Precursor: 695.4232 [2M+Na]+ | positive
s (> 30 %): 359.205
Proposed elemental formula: C17H28N4O3. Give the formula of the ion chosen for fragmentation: C34H56N8NaO6+. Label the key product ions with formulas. 359.205 C17H28N4NaO3+. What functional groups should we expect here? amide; alcohol; tertiary amine; piperidine. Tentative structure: CCc1nc(CN2CCCC(NC(=O)CC3(O)CCCC3)C2)no1. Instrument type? Bruker timsTOF Pro 2. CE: 20 eV. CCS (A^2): 268.5.
